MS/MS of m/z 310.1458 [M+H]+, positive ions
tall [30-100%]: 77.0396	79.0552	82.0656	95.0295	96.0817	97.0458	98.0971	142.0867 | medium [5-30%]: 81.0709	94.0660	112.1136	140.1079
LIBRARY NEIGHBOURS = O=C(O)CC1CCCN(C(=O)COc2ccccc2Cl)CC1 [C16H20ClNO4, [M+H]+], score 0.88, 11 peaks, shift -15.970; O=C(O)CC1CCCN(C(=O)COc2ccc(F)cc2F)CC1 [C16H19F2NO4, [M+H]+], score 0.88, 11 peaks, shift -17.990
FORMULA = C16H20FNO4
PRECURSOR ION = C16H21FNO4+
SMILES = O=C(O)CC1CCCN(C(=O)COc2ccccc2F)CC1
INSTRUMENT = Bruker timsTOF Pro 2
COLLISION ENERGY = 60 eV
